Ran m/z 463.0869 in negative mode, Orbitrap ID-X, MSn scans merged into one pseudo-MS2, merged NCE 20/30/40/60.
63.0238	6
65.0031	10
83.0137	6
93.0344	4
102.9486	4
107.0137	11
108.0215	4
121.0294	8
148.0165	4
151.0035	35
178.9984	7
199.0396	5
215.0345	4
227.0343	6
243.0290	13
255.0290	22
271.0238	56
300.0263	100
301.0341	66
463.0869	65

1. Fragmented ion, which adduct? [M-H]-
2. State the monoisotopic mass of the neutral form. 464.0955
3. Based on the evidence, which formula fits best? C21H20O12
4. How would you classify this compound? Flavonoid glycosides
5. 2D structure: O=c1c(OC2OC(CO)C(O)C(O)C2O)c(-c2ccc(O)c(O)c2)oc2cc(O)cc(O)c12
